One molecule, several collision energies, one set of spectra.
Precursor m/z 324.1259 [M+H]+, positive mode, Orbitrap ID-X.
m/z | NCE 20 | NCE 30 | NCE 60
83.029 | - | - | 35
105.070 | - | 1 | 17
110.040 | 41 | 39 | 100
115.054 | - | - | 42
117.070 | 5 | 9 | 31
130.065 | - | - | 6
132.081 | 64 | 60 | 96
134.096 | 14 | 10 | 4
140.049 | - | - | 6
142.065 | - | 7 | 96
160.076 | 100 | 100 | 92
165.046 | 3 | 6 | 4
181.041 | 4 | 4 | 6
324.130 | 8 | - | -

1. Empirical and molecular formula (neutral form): C17H14FN5O
2. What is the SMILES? O=C(c1nnn(-c2ccc(F)cc2)n1)N1CCc2ccccc2C1
